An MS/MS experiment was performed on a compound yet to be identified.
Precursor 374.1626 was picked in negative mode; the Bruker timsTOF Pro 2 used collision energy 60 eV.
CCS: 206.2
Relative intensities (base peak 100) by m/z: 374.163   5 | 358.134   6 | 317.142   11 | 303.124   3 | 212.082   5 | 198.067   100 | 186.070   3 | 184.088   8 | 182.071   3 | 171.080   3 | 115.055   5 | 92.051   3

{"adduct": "[M-H]-", "formula": "C21H21N5O2", "smiles": "Cc1ccccc1-c1cc(NC(=O)c2ccc(N3CCNC3=O)cc2)n(C)n1"}
